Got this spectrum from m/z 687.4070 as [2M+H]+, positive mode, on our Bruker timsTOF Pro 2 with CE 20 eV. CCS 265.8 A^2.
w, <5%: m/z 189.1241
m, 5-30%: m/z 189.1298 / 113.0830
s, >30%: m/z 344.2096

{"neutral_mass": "343.2008", "formula": "C18H25N5O2", "smiles": "CC(NC(=O)NCc1ccc(OC2CCCCC2)cc1)c1nc[nH]n1"}
